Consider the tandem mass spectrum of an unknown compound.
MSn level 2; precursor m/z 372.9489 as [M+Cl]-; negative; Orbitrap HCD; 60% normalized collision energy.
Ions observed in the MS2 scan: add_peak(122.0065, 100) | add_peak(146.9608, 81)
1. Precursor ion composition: C13H8Cl3N4OS-
2. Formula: C13H8Cl2N4OS
3. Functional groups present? urea, benzene ring, aryl chloride
4. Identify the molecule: BTdCPU
5. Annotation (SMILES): O=C(Nc1ccc(Cl)c(Cl)c1)Nc1ccc2nnsc2c1
